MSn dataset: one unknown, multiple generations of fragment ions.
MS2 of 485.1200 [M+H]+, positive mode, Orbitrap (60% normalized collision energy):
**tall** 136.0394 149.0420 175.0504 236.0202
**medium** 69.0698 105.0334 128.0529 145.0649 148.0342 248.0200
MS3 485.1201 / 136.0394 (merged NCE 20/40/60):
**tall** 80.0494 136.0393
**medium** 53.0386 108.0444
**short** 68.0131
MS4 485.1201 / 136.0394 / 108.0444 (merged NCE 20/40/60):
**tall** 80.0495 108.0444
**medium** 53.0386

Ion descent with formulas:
C24H25N2O5S2+, minus C17H19NO3S2 gives C7H6NO2+, minus CO gives C6H6NO+
FORMULA	C24H24N2O5S2
CLASS	Benzene and substituted derivatives / Benzoic acids and derivatives
SMILES	Cc1ccc(C=C2SC(=S)N(CCCCCC(=O)Nc3ccc(C(=O)O)c(O)c3)C2=O)cc1
